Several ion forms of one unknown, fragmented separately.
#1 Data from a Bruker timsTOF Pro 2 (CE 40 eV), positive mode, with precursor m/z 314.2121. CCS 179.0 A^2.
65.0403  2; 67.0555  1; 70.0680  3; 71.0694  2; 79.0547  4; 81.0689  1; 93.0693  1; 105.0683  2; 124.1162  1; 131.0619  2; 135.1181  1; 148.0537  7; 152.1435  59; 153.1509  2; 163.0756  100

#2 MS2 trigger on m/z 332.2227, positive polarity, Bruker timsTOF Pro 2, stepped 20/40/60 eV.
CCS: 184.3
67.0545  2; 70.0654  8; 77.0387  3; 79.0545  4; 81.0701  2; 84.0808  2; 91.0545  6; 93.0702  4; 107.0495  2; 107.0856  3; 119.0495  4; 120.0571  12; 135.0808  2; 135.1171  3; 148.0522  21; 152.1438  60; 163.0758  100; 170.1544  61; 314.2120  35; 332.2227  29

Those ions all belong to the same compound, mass 331.2154 from 314.2121 as [M+H-H2O]+, 331.2154 from 332.2227 as [M+H]+.
FORMULA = C20H29NO3
FRAGMENTS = from the [M+H]+ precursor, 314.2120 C20H28NO2+, 170.1544 C10H20NO+, 163.0758 C10H11O2+, 152.1438 C10H18N+, 148.0522 C9H8O2+
SMILES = CC(C)c1ccc(C(=O)N2CCCC2C2CCCCC2O)c(O)c1
